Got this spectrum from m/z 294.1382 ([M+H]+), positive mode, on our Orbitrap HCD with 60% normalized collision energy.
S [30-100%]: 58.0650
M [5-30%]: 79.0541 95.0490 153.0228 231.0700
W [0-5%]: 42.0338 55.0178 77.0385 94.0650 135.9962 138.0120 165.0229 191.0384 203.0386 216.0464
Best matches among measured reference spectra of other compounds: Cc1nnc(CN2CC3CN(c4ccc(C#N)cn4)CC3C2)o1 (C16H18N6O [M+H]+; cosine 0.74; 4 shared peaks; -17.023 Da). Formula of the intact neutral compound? C13H19N5OS. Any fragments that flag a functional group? 58.0650 = dimethyliminium. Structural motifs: alcohol; tertiary amine; piperidine; thiazole; pyrimidine. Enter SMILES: CN(C)CC1(O)CCCN(c2ncnc3scnc23)C1.
